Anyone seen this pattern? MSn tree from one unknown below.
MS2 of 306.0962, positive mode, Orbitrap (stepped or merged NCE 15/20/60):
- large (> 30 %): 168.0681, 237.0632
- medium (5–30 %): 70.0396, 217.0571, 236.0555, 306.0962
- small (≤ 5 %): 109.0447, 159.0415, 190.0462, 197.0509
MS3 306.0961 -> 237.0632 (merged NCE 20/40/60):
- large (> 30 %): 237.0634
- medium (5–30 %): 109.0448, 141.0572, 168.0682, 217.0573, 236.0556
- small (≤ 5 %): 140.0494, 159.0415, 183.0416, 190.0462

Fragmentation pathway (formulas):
C14H11F3N5+ -(C2H3N3)-> C12H8F3N2+
What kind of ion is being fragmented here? [M+H]+. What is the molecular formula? C14H10F3N5. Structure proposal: FC(F)(F)c1cccc(-n2cccc2C=Nn2cnnc2)c1.
